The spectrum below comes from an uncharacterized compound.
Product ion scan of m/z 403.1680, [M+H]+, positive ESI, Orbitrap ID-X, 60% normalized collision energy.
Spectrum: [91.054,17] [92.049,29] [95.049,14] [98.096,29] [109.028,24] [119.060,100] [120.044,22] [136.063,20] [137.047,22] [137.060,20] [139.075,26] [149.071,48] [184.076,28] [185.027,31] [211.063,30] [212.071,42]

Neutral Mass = 402.1613
Fragments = 185.027 C8H9O3S+, 149.071 C8H9N2O+, 119.060 C7H7N2+
Formula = C21H26N2O4S
Smiles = CCOc1ccc(S(=O)(=O)Nc2ccccc2C(=O)NC2CCCCC2)cc1
Name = N-cyclohexyl-2-{[(4-ethoxyphenyl)sulfonyl]amino}benzamide
